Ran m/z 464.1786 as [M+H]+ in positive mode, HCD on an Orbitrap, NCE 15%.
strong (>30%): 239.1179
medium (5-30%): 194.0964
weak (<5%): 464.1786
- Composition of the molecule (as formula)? C26H23F2N3O3
- functional_groups: amide; lactam; benzene ring; aryl fluoride
- Top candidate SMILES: C1(=O)C(NC(=O)C(C)NC(=O)Cc2cc(F)cc(F)c2)c2ccccc2-c2ccccc2N1C
